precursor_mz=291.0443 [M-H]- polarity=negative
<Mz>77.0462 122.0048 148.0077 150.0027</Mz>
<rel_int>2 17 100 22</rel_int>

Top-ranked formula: C13H12N2O4S
Main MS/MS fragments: 150.0027 C7H4NOS-
Any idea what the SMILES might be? O=C(O)C1CCCN1C(=O)c1ncoc1-c1cccs1
MS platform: Bruker timsTOF Pro 2
CE: 40 eV
Collision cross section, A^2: 165.8
